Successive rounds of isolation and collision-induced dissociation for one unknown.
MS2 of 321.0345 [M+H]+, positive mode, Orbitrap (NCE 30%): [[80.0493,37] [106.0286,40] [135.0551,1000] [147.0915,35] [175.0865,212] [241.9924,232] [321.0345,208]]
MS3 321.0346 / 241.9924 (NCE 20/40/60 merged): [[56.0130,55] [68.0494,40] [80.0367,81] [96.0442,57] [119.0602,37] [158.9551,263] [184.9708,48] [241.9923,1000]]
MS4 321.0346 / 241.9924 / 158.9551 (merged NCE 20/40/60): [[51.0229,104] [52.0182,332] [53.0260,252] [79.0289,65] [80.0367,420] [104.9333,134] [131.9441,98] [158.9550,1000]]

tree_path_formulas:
C13H14BrN4O+, minus C5H5N gives C8H9BrN3O+, minus C4H5NO gives C4H4BrN2+
Which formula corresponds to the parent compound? C13H13BrN4O. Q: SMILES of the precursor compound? O=C(c1ccncc1)N1CC(Cn2cc(Br)cn2)C1.
